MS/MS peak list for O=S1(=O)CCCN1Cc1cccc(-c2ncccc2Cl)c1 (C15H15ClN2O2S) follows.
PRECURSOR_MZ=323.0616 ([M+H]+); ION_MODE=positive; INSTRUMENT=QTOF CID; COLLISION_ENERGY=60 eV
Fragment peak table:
LARGE [> 30 %]: [166.065, 167.073, 201.034, 202.041]
MEDIUM [5–30 %]: [139.055, 140.058, 151.019]
